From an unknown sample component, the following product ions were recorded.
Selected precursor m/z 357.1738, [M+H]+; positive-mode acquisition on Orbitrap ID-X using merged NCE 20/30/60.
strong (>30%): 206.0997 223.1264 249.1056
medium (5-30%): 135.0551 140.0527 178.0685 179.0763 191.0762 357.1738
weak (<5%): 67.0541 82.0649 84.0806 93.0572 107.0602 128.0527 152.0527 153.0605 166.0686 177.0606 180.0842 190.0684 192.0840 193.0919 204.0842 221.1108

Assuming [M+H]+, subtracting the adduct gives 357.1738 - 1.0073 = 356.1665 Da for the neutral.
Elemental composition C19H24N4OS (-1.6 ppm, RDBE 10), picked from 28 formulas within 5 ppm.
Explained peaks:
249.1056 C13H17N2OS+, loss of C6H8N2
223.1264 C12H19N2S+, loss of C7H6N2O
206.0997 C12H16NS+, loss of C7H9N3O
191.0762 C11H13NS+, loss of C8H12N3O
179.0763 C10H13NS+, loss of C9H12N3O
178.0685 C10H12NS+, loss of C9H13N3O
135.0551 C7H7N2O+, loss of C12H18N2S
All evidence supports C19H24N4OS with the connectivity O=C(NCc1ccncc1)N1CCC(c2nc3c(s2)CCCC3)CC1.
